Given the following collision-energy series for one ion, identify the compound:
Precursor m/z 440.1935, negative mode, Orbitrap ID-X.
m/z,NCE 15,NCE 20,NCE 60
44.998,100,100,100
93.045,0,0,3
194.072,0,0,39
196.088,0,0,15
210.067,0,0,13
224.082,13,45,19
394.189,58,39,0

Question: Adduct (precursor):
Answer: [M+HCOO]-
Question: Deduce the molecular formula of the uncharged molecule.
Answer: C21H25N5O3
Question: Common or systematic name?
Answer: N-[3-(MORPHOLIN-4-YL)PROPYL]-2-{2-OXO-3-PHENYL-1H,2H,3H-IMIDAZO[4,5-B]PYRIDIN-1-YL}ACETAMIDE
Question: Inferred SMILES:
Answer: O=C(Cn1c(=O)n(-c2ccccc2)c2ncccc21)NCCCN1CCOCC1
